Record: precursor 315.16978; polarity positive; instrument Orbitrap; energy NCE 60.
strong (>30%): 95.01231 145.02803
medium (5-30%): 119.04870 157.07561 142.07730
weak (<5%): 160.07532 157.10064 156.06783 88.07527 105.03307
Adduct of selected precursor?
[M+H]+
State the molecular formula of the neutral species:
C18H22N2O3
What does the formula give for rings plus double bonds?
9
Putative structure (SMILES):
Cc1ccc(C(CNC(=O)c2ccco2)N2CCOCC2)cc1
Assigned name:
N-(2-morpholino-2-(p-tolyl)ethyl)furan-2-carboxamide
